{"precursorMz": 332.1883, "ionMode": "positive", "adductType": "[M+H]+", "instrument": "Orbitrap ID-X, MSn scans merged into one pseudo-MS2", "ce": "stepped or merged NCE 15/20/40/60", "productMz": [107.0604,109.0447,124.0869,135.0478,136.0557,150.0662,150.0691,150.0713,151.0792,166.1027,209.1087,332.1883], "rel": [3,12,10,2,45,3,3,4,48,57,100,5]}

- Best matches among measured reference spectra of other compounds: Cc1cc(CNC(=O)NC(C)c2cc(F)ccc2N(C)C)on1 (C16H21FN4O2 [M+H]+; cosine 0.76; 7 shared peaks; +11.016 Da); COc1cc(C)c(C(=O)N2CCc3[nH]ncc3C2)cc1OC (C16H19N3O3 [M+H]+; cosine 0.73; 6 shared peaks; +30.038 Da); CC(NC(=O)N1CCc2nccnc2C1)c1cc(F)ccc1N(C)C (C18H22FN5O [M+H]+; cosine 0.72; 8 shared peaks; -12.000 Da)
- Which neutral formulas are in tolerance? C17H22FN5O (+0.6 ppm), C19H26ClN3 (-1.5 ppm), C17H30FNS2 (+2.0 ppm), C15H27FN3O2P (-4.4 ppm); 13 CHNOPSFCl formulas within 5 ppm
- What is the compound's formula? C17H22FN5O
- Annotate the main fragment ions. 209.1087 C11H14FN2O+; 166.1027 C10H13FN+; 151.0792 C9H10FN+
- Assigned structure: Cc1nccc(CNC(=O)NC(C)c2cc(F)ccc2N(C)C)n1
